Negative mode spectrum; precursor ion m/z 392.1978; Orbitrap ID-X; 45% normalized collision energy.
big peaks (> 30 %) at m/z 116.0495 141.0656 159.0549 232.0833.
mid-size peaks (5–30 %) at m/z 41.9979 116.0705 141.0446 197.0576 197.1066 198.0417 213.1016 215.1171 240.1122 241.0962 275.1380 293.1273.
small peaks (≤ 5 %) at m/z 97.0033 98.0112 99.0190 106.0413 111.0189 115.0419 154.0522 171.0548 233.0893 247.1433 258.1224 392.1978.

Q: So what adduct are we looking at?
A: [M-H]-
Q: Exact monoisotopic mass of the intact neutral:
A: 393.2052
Q: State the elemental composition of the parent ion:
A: C23H26N3O3-
Q: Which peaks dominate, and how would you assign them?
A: 275.1380 C15H19N2O3-, 240.1122 C14H14N3O-, 232.0833 C12H12N2O3-, 198.0417 C11H6N2O2-, 159.0549 C9H7N2O-, 141.0656 C6H9N2O2-, 116.0495 C8H6N-, 41.9979 CNO-
Q: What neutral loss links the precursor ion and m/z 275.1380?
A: C8H7N
Q: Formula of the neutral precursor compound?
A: C23H27N3O3
Q: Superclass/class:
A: Organic acids and derivatives > Carboxylic acids and derivatives
Q: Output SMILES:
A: c1cccc2cc(C(=O)NC(C(=O)NCCc3ccc(OC)cc3)C(C)C)[nH]c12
Q: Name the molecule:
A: EiM08-08651
